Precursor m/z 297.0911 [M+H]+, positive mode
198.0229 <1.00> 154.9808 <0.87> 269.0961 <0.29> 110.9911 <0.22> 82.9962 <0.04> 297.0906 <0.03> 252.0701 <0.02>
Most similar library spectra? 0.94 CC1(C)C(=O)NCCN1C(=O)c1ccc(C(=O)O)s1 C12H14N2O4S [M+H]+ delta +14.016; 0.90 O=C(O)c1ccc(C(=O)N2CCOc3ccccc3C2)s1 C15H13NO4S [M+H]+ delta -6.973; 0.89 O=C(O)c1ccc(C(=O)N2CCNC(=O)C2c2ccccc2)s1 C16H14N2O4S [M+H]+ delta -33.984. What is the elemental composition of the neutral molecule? C13H16N2O4S. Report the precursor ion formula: C13H17N2O4S+. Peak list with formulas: 269.0961 C12H17N2O3S+; 198.0229 C8H8NO3S+; 154.9808 C6H3O3S+; 110.9911 C5H3OS+; 82.9962 C4H3S+. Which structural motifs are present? carboxylic acid, amide, lactam, piperazine, thiophene. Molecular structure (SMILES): CC(C)C1C(=O)NCCN1C(=O)c1ccc(C(=O)O)s1. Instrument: Bruker timsTOF Pro 2. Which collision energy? stepped 20/40/60 eV. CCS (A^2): 168.4.
